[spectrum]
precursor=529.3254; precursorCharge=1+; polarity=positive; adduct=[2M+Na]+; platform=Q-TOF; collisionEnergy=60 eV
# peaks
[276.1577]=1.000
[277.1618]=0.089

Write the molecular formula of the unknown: C14H23NO3. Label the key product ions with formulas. 276.1577 C14H23NNaO3+. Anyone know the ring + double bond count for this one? 4.
